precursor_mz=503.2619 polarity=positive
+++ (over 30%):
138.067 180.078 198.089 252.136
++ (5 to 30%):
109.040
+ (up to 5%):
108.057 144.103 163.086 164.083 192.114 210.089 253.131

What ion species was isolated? [2M+H]+
Neutral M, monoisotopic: 251.1270
Formula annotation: C12H17N3O3
Formula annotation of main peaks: 252.136 C12H18N3O3+; 198.089 C8H12N3O3+; 180.078 C8H10N3O2+; 138.067 C6H8N3O+; 109.040 C5H5N2O+
Connectivity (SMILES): Cc1cc(C(=O)N(CCC(=O)O)CC2CC2)n[nH]1
MS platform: Bruker timsTOF Pro 2
Collision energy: 40 eV
CCS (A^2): 215.9
